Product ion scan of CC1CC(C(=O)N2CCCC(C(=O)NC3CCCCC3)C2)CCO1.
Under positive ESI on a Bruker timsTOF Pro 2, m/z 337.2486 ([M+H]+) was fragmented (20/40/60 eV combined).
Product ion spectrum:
strong (>30%): 211.181 337.249
medium (5-30%): 81.070 84.081 100.113 111.092 112.076 127.076 319.238
weak (<5%): 79.054 83.086 100.076 182.154 193.170 237.160 238.144
